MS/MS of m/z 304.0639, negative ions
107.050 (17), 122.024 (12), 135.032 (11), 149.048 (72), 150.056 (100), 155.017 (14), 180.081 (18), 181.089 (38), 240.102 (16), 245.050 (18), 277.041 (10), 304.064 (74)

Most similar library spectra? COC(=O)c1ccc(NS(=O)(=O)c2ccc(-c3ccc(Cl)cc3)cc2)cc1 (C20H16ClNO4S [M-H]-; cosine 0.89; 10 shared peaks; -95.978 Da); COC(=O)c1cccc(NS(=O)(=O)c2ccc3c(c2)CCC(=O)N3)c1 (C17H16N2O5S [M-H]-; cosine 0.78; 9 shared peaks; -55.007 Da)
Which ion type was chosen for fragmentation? [M-H]-
What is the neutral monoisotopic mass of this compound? 305.0722
Which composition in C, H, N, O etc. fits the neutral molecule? C15H15NO4S
Assign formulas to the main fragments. 245.050 C13H11NO2S-, 150.056 C8H8NO2-, 149.048 C8H7NO2-
Compound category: Benzenoids > Benzene and substituted derivatives > Toluenes
Groups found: ester, methoxy, aniline nitrogen, sulfonamide, benzene ring
SMILES: C(=O)(OC)c1cccc(NS(=O)(=O)c2ccc(C)cc2)c1
What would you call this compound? MSAB
Instrument: Orbitrap ID-X
Which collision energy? 45% (normalized)
